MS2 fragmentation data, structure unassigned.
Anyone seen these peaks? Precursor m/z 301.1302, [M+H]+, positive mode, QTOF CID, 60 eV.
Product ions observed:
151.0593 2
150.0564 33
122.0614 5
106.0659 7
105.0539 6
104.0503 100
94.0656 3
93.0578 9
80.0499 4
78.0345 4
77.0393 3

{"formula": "C15H16N4O3", "smiles": "Cc1ncc(C(=O)NC(Cc2ccncc2)C(=O)O)c(C)n1", "name": "2-[(2,4-dimethylpyrimidin-5-yl)formamido]-3-(pyridin-4-yl)propanoic acid"}
